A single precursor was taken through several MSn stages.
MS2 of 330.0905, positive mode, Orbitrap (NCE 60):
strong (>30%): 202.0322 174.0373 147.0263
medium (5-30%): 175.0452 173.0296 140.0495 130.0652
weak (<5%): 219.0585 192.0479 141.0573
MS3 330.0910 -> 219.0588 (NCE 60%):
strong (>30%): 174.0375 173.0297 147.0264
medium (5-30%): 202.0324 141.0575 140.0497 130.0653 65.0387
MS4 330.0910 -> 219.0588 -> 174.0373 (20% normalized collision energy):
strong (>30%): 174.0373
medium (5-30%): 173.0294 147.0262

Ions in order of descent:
C16H16N3O3S+ -(C5H5NO2)-> C11H11N2OS+ -(CH3NO)-> C10H8NS+
1. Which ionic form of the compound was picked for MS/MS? [M+H]+
2. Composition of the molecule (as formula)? C16H15N3O3S
3. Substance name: N-(2,6-dioxopiperidin-3-yl)-2-methyl-6-(thiophen-2-yl)pyridine-3-carboxamide
4. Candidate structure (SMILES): Cc1nc(-c2cccs2)ccc1C(=O)NC1CCC(=O)NC1=O
